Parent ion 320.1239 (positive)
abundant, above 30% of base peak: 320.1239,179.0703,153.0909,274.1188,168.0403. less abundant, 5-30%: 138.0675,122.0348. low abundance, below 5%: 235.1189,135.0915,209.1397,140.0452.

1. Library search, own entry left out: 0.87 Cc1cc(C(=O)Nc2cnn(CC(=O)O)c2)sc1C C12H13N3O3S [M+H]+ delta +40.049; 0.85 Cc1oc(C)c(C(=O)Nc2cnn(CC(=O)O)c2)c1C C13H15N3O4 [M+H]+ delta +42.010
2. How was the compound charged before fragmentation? [M+H]+
3. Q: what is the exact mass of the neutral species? 319.1168
4. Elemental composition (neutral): C15H17N3O5
5. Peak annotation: 274.1188 C14H16N3O3+, 179.0703 C10H11O3+, 153.0909 C9H13O2+
6. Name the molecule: 2-[4-(3,5-dimethoxy-4-methylbenzamido)-1H-pyrazol-1-yl]acetic acid
7. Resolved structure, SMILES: c1(OC)cc(C(=O)Nc2cnn(CC(=O)O)c2)cc(OC)c1C
8. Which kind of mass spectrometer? Orbitrap ID-X
9. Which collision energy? NCE 20
